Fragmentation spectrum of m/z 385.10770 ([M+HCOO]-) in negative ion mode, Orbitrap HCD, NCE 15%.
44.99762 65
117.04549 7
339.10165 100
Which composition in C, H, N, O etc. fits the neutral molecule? C18H17ClN4O
Molecular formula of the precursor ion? C19H18ClN4O3-
Identify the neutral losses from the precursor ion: CH2O2 (formic acid from the adduct) to 339.10165
Assigned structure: O=C(NCc1ccc(Cl)cc1)N1CC(n2cnc3ccccc32)C1
